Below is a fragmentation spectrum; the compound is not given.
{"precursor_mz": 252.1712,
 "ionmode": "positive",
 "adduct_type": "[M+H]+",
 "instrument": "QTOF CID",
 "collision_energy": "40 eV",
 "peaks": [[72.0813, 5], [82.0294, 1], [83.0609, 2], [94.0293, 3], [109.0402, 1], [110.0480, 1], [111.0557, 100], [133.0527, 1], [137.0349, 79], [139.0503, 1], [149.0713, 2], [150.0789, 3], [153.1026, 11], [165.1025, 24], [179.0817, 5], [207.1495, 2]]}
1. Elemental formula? C13H21N3O2
2. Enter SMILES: NC(C(=O)Nc1cncc(OCCC)c1)C(C)C
3. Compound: 2-amino-3-methyl-N-(5-propoxypyridin-3-yl)butanamide
